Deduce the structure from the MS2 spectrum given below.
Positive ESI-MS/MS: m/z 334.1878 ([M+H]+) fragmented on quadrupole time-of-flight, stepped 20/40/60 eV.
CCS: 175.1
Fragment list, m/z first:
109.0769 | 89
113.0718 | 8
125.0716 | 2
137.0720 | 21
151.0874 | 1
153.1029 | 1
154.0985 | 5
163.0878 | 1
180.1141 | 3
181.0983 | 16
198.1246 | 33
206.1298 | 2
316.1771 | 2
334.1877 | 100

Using [M+H]+, the arithmetic 334.1878 - 1.0073 gives 333.1805 Da for M.
Formula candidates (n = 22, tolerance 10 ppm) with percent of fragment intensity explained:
C16H23N5O3 +1.3 ppm, 100%
C13H24FN5O4 -2.1 ppm, 100%
C14H28N3O4P -3.7 ppm, 99%
C10H24N9O2P +4.4 ppm, 100%
Result: C16H23N5O3 (+1.3 ppm, RDBE 8). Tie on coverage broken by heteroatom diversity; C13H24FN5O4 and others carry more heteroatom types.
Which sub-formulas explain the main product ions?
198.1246 C9H16N3O2+, loss of C7H8N2O
181.0983 C9H13N2O2+, loss of C7H11N3O
137.0720 C7H9N2O+, loss of C9H15N3O2
113.0718 C5H9N2O+, loss of C11H15N3O2
109.0769 C6H9N2+, loss of C10H15N3O3
Observed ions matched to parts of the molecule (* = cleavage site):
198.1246 *NC1COCC1Oc1cnn(CC)c1
181.0983 *C1COCC1Oc1cnn(CC)c1
137.0720 *C(=O)Cc1c(C)n[nH]c1C
113.0718 *Oc1cnn(CC)c1
Pretty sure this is CCn1cc(OC2COCC2NC(=O)Cc2c(C)n[nH]c2C)cn1 - formula checks out as C16H23N5O3.
